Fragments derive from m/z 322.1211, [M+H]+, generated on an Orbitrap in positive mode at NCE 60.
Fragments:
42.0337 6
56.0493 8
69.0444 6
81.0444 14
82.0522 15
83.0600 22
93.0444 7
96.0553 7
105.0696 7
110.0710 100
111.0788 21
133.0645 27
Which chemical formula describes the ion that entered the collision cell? C15H20N3O3S+
Lost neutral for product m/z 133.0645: C6H11N3O2S
Which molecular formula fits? C15H19N3O3S
RDB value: 8
Functional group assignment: aniline nitrogen, sulfonamide, benzene ring, pyrazole
2D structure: CN(c1ccn(C)n1)S(=O)(=O)c1ccc2c(c1)CC(C)(C)O2
